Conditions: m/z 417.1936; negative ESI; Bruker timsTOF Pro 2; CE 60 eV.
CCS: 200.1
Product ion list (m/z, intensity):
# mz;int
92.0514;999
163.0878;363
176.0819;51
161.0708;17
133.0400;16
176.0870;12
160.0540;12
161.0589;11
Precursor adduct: [M-H]-. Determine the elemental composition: C24H26N4O3. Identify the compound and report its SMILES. CN(CC(=O)Nc1ccccc1)C(=O)C1CCOC1c1cnn(Cc2ccccc2)c1.
